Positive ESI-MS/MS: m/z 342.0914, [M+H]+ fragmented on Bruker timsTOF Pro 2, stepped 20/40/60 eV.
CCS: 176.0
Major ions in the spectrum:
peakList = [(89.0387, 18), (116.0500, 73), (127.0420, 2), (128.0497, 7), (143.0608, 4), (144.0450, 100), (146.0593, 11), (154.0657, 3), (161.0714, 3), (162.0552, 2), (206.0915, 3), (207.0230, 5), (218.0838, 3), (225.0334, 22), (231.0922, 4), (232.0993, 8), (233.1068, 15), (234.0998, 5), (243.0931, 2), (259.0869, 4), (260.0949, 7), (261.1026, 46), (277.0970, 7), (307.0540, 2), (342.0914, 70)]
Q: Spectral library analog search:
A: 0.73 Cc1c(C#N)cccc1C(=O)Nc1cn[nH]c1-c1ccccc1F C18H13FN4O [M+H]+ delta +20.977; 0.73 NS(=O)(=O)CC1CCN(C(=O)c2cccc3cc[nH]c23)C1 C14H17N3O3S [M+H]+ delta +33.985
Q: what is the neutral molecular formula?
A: C17H15N3O3S
Q: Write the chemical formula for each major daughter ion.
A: 261.1026 C17H13N2O+, 233.1068 C16H13N2+, 144.0450 C9H6NO+, 116.0500 C8H6N+, 89.0387 C7H5+
Q: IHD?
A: 12
Q: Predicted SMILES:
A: NS(=O)(=O)c1ccc2c(c1)N(C(=O)c1cc3ccccn3c1)CC2
